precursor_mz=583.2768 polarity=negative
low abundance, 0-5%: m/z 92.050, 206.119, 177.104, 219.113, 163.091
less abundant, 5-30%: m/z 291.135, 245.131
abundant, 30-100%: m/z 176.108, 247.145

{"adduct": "[2M-H]-", "formula": "C15H20N2O4", "smiles": "CC(C)CC(=O)Nc1ccc(C(=O)NC(C)C(=O)O)cc1", "instrument": "Bruker timsTOF Pro 2", "collision_energy": "60 eV", "ccs": "246.0"}
